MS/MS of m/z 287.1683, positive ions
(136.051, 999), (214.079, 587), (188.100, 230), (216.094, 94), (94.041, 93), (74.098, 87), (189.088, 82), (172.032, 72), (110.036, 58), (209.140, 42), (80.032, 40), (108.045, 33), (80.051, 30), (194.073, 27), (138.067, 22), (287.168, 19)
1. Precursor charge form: [M+H]+
2. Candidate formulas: C13H20F2N4O (+1.8 ppm), C12H25ClF2N2O (-4.6 ppm), C12H24F2O5 (+6.4 ppm), C7H23ClN8O2 (-7.8 ppm), C8H23FN6O2S (+8.0 ppm); 11 CHNOPSFCl formulas within 10 ppm
3. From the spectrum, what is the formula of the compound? C13H20F2N4O
4. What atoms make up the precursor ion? C13H21F2N4O+
5. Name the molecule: rac-(5R,7R)-7-(difluoromethyl)-N,N-diethyl-5-methyl-4H,5H,6H,7H-pyrazolo[1,5-a]pyrimidine-3-carboxamide
6. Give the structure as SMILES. CCN(CC)C(=O)c1cnn2c1NC(C)CC2C(F)F
7. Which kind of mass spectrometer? Bruker timsTOF Pro 2
8. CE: 40 eV
9. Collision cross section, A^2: 163.3
